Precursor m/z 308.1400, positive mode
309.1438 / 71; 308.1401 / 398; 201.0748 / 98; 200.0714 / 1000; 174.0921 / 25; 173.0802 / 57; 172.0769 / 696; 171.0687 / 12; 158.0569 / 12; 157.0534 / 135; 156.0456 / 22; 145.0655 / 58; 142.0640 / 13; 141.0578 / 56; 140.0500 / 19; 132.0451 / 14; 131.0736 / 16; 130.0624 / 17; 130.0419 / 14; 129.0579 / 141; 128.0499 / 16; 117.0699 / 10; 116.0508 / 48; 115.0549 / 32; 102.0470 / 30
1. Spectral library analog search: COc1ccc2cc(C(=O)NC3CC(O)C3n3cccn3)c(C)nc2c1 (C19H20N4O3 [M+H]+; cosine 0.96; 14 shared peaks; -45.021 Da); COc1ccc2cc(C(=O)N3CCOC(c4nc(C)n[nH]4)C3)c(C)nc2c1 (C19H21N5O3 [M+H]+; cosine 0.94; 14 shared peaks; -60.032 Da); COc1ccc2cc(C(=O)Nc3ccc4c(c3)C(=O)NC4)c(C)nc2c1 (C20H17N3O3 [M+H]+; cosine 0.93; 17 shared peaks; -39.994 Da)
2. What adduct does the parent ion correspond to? [M+H]+
3. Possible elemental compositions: C18H17N3O2 (+2.1 ppm), C10H18F5N3O2 (+2.6 ppm), C11H14FN9O (+7.1 ppm); 31 CHNOPSFCl formulas within 10 ppm
4. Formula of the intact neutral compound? C18H17N3O2
5. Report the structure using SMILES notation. COc1ccc2cc(C(=O)NCc3ccccn3)c(C)nc2c1
6. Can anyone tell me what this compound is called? 7-methoxy-2-methyl-N-[(pyridin-2-yl)methyl]quinoline-3-carboxamide
7. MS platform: Bruker timsTOF Pro 2
8. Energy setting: 20/40/60 eV combined
9. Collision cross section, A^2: 175.8
